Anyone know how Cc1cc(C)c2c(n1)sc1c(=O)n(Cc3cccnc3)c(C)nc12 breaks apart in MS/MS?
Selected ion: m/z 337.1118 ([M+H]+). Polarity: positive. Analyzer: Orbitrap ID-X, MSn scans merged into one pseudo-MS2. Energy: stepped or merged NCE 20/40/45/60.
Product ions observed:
INTENSE (>30%)	65.0385 92.0493 [C6H6N+] 337.1114 [C18H17N4OS+]
MODERATE (5-30%)	93.0571 [C6H7N+] 216.0591 [C11H10N3S+] 217.0669 245.0616 [C12H11N3OS+] 319.1009 [C18H15N4S+]
FAINT (<5%)	166.0856 175.0324 184.0870 281.1133
